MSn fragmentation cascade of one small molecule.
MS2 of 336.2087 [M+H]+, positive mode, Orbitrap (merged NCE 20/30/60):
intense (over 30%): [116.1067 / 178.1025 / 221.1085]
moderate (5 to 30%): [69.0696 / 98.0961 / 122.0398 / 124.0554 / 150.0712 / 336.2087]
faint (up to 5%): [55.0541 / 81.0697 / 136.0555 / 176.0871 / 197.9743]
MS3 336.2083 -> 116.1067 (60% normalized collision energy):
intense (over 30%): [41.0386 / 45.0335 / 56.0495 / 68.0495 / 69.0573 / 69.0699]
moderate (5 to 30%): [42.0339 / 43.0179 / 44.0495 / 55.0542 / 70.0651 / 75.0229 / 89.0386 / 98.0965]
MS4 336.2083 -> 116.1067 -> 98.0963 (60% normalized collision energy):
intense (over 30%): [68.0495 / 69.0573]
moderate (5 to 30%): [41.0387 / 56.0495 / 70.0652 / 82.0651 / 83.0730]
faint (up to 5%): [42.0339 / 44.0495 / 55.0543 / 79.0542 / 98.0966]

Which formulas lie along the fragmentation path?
C18H27FN3O2+ -(C12H13FN2O)-> C6H14NO+ -(H2O)-> C6H12N+
1. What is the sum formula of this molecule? C18H26FN3O2
2. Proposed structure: CC(O)C1CCN(C(=O)NC2CCCN(c3ccccc3F)C2)C1
